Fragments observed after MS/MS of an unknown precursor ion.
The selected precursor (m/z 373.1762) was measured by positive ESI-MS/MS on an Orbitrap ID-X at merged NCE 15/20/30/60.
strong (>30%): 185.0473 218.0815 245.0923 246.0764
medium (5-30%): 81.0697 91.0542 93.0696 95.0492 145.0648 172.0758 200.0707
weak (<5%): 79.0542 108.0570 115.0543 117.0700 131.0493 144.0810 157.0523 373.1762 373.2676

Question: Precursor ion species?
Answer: [M+H]+
Question: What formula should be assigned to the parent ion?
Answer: C20H25N2O5+
Question: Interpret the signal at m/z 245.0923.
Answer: C13H13N2O3+
Question: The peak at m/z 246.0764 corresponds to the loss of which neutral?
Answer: C7H13NO
Question: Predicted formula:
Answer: C20H24N2O5
Question: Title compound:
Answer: N-[4-(2-hydroxyethyl)oxan-4-yl]-5-(3-methoxyphenoxy)pyridine-2-carboxamide
Question: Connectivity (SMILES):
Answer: COc1cccc(Oc2ccc(C(=O)NC3(CCO)CCOCC3)nc2)c1
